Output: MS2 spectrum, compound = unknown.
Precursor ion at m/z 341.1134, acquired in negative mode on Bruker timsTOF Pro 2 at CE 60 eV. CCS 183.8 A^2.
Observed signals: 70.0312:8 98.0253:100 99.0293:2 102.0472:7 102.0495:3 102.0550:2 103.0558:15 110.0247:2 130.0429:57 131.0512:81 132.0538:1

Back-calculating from [M-H]-, 341.1134 + 1.0073 yields a neutral mass of 342.1207 Da.
77 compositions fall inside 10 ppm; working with C16H17F3N2O3 (+4.5 ppm; RDBE 8).
Explained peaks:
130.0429 C9H6O-, loss of C7H10F3N2O2
103.0558 C8H7-, loss of C8H9F3N2O3
102.0472 C8H6-, loss of C8H10F3N2O3
70.0312 C3H4NO-, loss of C13H12F3NO2
The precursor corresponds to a C16H17F3N2O3 species with structure O=C(NC1CCc2c(O)cccc21)C1CC(=O)N(CC(F)(F)F)C1.
